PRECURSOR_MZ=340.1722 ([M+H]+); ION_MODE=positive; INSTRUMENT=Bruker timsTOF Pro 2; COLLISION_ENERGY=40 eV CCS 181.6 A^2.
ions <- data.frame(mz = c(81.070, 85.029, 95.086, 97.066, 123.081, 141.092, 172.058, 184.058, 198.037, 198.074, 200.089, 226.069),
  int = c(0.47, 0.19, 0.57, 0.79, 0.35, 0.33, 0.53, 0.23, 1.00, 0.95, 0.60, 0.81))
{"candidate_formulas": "C18H23F2NO3 (+1.0 ppm), C12H24F2N5O2P (+4.0 ppm), C18H26FNO2S (-5.6 ppm); 35 CHNOPSFCl formulas within 10 ppm", "formula": "C18H23F2NO3", "fragments": "226.069 C11H10F2NO2+, 198.074 C10H10F2NO+, 198.037 C9H6F2NO2+", "smiles": "O=C(CCC1CCCCO1)N1CCCc2cc(OC(F)F)ccc21"}
